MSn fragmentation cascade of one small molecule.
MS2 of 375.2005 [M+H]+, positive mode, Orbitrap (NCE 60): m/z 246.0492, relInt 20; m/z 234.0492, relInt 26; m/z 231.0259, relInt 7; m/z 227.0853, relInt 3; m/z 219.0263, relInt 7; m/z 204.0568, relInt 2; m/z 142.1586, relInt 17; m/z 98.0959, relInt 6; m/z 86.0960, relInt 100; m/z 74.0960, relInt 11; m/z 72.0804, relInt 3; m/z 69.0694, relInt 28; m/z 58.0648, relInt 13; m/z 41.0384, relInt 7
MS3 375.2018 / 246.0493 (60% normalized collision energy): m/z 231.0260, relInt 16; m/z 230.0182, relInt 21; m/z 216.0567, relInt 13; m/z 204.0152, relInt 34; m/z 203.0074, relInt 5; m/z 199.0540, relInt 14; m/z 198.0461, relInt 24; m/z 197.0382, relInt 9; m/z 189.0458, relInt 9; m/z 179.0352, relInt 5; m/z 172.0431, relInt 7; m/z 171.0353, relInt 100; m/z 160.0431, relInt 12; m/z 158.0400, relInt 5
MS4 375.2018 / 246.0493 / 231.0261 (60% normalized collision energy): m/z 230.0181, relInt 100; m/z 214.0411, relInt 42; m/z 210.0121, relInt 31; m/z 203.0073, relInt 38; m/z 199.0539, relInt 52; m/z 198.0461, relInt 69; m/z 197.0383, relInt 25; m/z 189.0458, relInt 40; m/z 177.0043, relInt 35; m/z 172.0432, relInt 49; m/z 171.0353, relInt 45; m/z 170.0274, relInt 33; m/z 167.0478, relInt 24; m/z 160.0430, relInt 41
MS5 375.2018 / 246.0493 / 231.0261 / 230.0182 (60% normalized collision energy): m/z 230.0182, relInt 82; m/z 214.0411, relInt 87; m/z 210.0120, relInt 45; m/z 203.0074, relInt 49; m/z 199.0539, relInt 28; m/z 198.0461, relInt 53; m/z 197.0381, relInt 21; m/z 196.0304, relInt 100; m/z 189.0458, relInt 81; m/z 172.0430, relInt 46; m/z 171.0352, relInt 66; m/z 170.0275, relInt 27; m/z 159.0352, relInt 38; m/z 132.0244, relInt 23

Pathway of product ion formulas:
C20H28FN4S+, minus C8H19N gives C12H9FN3S+, minus CH3 gives C11H6FN3S+, minus H gives C11H5FN3S+
Assigned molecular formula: C20H27FN4S
Translate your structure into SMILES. CCN(CC)CCCC(C)Nc1c(C#N)c(SC)nc2ccc(F)cc12
Annotated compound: 4-))4-(Diethylamino)-1-methylbutyl(amino-6-fluoro-2-(methylsulfanyl)-3-quinolinecarbonitrile
